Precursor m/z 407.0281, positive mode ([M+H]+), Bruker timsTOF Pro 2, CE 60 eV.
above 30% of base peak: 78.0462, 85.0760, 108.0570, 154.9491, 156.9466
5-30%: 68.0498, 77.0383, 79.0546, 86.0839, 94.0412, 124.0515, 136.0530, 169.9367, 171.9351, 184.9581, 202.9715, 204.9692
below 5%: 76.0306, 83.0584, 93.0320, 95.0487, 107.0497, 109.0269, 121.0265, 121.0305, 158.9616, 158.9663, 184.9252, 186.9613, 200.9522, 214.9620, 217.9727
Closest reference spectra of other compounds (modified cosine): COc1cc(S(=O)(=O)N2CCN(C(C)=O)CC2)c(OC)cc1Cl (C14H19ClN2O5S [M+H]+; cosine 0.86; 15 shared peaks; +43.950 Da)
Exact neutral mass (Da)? 406.0198
Neutral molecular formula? C14H19BrN2O5S
Exercise: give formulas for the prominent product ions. 169.9367 C6H3BrO+, 154.9491 C6H4Br+, 108.0570 C7H8O+, 85.0760 C4H9N2+, 68.0498 C4H6N+
In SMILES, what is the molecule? O=C(C)N1CCN(S(=O)(=O)c2cc(OC)c(Br)cc2OC)CC1
Compound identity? 1-[4-(4-bromo-2,5-dimethoxybenzenesulfonyl)piperazin-1-yl]ethan-1-one
